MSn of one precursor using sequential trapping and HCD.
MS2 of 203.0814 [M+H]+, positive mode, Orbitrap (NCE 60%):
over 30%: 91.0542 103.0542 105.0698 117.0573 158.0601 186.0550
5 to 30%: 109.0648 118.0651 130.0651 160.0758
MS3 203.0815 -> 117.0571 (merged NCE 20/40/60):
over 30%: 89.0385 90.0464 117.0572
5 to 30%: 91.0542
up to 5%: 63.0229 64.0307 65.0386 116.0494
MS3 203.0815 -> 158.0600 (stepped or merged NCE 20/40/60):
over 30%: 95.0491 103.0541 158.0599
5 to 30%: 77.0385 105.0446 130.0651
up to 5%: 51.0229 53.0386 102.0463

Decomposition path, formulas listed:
C11H11N2O2+ -(CH3NO)-> C10H8NO+
Q: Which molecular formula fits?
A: C11H10N2O2
Q: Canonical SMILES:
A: Cc1cccc(Oc2cnc(=O)[nH]c2)c1
Q: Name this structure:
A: Tolimidone
